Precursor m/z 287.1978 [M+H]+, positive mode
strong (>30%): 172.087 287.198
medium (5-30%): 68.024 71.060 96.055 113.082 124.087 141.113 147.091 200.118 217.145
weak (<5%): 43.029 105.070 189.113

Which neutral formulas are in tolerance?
C15H22N6 (-0.2 ppm), C17H25F3 (-1.1 ppm), C12H23FN6O (-4.2 ppm), C14H26N2O4 (+4.4 ppm)
What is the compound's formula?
C15H22N6
Resolved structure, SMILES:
CCNc1nc(NCC)nc(Nc2ccc(C)c(C)c2)n1
Which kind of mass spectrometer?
Orbitrap ID-X
CE:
NCE 20/45/60 merged
